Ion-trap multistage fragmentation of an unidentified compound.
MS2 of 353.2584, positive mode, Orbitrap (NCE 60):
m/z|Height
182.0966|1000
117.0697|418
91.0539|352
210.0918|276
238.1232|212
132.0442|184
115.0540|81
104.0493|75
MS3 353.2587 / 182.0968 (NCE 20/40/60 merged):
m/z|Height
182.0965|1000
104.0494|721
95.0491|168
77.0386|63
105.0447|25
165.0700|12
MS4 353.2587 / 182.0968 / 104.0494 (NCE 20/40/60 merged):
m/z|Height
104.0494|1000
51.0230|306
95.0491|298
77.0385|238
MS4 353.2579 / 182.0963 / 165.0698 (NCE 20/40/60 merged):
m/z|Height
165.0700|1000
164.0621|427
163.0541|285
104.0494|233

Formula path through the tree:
C23H33N2O+, minus C10H21NO gives C13H12N+, minus C6H6 gives C7H6N+
C23H33N2O+, minus C10H21NO gives C13H12N+, minus H3N gives C13H9+
adduct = [M]+
formula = C23H33N2O+
class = Diphenylmethanes
smiles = CC(C)[N+](C)(CCC(C(N)=O)(c1ccccc1)c1ccccc1)C(C)C
name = isopropamide
